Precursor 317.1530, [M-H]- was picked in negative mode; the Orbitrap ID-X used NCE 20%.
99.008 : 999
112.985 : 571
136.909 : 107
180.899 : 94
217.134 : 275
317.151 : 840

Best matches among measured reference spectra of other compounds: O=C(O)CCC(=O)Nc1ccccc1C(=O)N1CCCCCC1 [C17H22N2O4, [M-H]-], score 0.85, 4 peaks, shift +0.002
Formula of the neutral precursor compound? C15H19FN6O
Identify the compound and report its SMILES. N(C(=O)NCc1nnnn1-c1ccc(F)cc1)C1CCCCC1
